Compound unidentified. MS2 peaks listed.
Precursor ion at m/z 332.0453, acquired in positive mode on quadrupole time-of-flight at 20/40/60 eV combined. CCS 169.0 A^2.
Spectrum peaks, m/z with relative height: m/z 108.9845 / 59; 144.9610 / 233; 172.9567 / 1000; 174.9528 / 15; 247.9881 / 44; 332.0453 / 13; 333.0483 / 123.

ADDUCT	[M+H]+
FORMULA	C14H15Cl2NO4
SMILES	O=C(O)CN(C(=O)c1ccc(Cl)cc1Cl)C1CCOCC1
